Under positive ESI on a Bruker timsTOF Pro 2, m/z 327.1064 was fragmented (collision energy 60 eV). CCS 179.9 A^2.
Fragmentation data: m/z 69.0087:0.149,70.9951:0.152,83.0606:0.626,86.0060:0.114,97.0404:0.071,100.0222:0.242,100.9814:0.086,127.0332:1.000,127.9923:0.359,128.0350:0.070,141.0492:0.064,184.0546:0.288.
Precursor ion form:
[M+H]+
Uncharged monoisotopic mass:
326.0984
Precursor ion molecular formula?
C12H19N6OS2+
Main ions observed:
184.0546 C7H10N3OS+, 127.9923 C3H2N3OS+, 127.0332 C5H7N2S+, 100.0222 C4H6NS+, 69.0087 C2HN2O+
How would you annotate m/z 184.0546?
C7H10N3OS+
Which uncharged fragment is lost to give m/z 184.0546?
C5H9N3S
Molecular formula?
C12H18N6OS2
double_bond_equivalents:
7
Q: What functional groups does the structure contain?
aniline nitrogen, urea, thiazole
What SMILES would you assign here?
CNc1nc(CNC(=O)Nc2nnc(C(C)(C)C)s2)cs1
